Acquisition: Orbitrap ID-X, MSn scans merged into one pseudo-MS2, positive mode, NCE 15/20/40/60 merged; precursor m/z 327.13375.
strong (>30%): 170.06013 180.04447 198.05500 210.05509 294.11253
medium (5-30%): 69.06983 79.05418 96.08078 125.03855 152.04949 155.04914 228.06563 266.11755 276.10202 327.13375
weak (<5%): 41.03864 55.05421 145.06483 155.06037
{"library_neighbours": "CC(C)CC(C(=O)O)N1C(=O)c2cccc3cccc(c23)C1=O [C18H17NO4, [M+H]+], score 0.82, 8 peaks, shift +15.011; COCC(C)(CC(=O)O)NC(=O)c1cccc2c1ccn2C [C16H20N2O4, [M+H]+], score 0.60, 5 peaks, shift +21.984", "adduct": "[M+H]+", "neutral_mass": "326.1267", "candidate_formulas": "C18H18N2O4 (-0.6 ppm), C10H22N4O6S (+1.4 ppm), C14H22F3O3P (+1.9 ppm), C18H24ClFS (-2.0 ppm), C11H15F5N6 (-4.2 ppm); 28 CHNOPSFCl formulas within 5 ppm", "formula": "C18H18N2O4", "fragments": "294.11253 C18H16NO3+; 276.10202 C18H14NO2+; 266.11755 C17H16NO2+; 210.05509 C13H8NO2+; 198.05500 C12H8NO2+; 180.04447 C12H6NO+; 170.06013 C11H8NO+; 96.08078 C6H10N+", "class": "Organoheterocyclic compounds > Isoquinolines and derivatives > Isoquinolones and derivatives", "groups": "amide; imide; benzene ring", "smiles": "O=C(CCCCCN1C(=O)c2cccc3cccc(c23)C1=O)NO", "name": "scriptaid"}
